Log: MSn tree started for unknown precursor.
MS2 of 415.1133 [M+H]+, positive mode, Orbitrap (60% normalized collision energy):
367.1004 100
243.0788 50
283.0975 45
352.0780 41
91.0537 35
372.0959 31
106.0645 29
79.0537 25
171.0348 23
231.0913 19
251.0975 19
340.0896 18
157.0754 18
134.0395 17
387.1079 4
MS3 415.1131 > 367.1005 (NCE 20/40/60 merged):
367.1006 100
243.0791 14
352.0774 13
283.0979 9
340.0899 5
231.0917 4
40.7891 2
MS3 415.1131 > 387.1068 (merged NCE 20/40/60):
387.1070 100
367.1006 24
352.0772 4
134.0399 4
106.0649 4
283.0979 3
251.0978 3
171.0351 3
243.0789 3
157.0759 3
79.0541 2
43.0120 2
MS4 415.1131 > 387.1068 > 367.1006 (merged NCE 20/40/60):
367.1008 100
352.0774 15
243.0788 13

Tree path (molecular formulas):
C22H16FN6S+ -(FHN2)-> C22H15N4S+
C22H16FN6S+ -(N2)-> C22H16FN4S+ -(FH)-> C22H15N4S+
{"formula": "C22H15FN6S", "smiles": "c1(F)ccccc1-c1nc(-c2cccs2)ncc1-c1nnnn1-c1ccc(C)cc1"}
